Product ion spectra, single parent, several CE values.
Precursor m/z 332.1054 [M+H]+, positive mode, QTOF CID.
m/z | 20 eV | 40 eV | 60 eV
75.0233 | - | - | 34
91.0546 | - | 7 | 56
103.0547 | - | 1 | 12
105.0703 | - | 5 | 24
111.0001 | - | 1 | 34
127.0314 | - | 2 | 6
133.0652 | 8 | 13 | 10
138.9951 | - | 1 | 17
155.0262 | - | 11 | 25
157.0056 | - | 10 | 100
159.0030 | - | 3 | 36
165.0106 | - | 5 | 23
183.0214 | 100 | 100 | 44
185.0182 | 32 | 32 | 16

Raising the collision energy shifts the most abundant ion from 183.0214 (C9H8ClO2+) to 157.0056 (C7H6ClO2+).
Fragment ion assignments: 183.0214 C9H8ClO2+; 165.0106 C9H6ClO+; 157.0056 C7H6ClO2+; 155.0262 C8H8ClO+; 138.9951 C7H4ClO+; 133.0652 C9H9O+; 111.0001 C6H4Cl+; 105.0703 C8H9+. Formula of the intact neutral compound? C18H18ClNO3. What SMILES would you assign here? OC1Cc2ccccc2C1NCc1cc(Cl)c2c(c1)OCCO2.
